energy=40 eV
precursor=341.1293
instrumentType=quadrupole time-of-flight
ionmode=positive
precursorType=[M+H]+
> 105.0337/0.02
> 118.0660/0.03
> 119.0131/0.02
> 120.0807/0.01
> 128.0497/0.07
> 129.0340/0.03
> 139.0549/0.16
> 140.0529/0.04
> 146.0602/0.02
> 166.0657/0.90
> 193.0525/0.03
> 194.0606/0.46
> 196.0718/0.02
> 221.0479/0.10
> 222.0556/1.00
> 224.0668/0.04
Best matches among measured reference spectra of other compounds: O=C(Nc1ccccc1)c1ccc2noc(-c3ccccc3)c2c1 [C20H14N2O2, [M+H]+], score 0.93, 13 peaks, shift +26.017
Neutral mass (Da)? 340.1212
Possible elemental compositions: C9H15F3N8O3 (+0.3 ppm), C22H16N2O2 (+2.5 ppm), C15H26Cl2O4 (+3.6 ppm); 71 CHNOPSFCl formulas within 10 ppm
Elemental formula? C22H16N2O2
Substructures: amide; benzene ring
Identify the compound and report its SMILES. C1CN(C(=O)c2ccc3noc(-c4ccccc4)c3c2)c2ccccc21
